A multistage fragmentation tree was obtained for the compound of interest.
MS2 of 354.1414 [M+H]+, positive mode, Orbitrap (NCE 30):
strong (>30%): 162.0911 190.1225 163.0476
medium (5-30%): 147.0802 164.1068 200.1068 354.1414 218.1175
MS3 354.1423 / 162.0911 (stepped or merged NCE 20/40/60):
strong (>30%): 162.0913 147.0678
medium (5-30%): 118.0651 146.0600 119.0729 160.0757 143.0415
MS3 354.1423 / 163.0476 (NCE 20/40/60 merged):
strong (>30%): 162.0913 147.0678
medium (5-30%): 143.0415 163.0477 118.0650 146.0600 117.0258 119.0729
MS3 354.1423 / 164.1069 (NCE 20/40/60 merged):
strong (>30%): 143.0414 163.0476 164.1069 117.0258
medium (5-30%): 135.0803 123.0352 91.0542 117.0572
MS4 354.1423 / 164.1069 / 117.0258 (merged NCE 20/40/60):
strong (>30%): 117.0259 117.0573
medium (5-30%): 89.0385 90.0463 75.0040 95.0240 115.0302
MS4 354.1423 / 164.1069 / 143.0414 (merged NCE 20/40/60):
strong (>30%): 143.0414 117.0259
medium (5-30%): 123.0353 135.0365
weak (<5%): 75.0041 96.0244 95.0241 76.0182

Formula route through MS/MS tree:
C17H19F3N3O2+, minus C7H7F3N2O gives C10H12NO+
C17H19F3N3O2+, minus C11H13NO2 gives C6H6F3N2+
C17H19F3N3O2+, minus C7H5F3N2O gives C10H14NO+
Which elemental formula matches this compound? C17H18F3N3O2
Structure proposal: C1c2c(cccc2OC)CCN1C(=O)C(C)n1ccc(C(F)(F)F)n1
